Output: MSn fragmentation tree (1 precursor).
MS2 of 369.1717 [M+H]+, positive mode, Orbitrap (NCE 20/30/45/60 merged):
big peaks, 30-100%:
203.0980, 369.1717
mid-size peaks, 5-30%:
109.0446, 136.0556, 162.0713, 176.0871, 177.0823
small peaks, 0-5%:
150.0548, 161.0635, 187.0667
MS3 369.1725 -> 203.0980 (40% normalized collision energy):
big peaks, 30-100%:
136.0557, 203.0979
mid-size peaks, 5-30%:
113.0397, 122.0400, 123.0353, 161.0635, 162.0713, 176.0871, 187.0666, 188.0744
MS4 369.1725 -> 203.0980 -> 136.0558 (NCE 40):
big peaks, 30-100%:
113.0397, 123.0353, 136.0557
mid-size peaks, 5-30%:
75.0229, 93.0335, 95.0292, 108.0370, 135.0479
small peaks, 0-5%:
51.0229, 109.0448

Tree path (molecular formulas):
C20H22FN4O2+ -(C8H10N2O2)-> C12H12FN2+
What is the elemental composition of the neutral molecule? C20H21FN4O2. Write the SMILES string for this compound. Cc1c(C(C)NC(=O)c2onc3c2CCCC3)cnn1-c1ccc(F)cc1.
